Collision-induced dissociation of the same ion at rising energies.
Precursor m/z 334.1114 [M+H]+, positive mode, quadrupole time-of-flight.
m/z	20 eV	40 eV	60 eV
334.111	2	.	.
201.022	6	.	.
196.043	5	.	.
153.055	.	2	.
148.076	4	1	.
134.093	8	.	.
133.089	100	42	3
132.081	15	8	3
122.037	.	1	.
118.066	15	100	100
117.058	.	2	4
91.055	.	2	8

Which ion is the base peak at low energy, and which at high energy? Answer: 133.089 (C9H11N+) and 118.066 (C8H8N+), respectively.
fragments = 133.089 C9H11N+, 132.081 C9H10N+, 118.066 C8H8N+
formula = C17H19NO4S
smiles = O(C)c1cc(OC)ccc1S(=O)(=O)N1c2ccccc2CC1C
